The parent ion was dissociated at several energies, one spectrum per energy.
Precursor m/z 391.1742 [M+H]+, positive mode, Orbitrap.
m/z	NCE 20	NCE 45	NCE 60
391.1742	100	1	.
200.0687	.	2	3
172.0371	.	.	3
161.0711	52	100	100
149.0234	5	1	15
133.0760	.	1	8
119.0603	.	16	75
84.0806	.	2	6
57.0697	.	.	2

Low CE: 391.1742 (C20H22F3N4O+) most intense. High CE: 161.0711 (C9H9N2O+) most intense.
formula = C20H21F3N4O
name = Flibanserin
smiles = c1(=O)[nH]c2ccccc2n1CCN1CCN(c2cccc(C(F)(F)F)c2)CC1
